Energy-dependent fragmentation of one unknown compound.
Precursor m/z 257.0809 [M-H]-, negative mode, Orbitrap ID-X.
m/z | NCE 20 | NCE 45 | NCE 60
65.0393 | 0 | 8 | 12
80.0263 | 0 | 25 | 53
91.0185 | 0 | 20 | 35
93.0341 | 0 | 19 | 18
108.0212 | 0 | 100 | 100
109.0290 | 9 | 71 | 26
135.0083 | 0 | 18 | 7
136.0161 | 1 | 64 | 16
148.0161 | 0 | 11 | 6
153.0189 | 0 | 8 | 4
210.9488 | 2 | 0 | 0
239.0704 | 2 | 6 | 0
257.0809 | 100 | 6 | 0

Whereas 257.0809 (C15H13O4-) is the most intense fragment under gentle conditions, 108.0212 (C6H4O2-) prevails under harsh ones.
fragments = 148.0161 C8H4O3-, 136.0161 C7H4O3-, 135.0083 C7H3O3-, 109.0290 C6H5O2-, 108.0212 C6H4O2-, 93.0341 C6H5O-, 91.0185 C6H3O-, 80.0263 C5H4O-
formula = C15H14O4
class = Phenylpropanoids and polyketides / Alpha-methyldeoxybenzoin flavonoids
smiles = CC(C(=O)c1ccc(O)cc1O)c1ccc(O)cc1
name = O-Desmethylangolensin
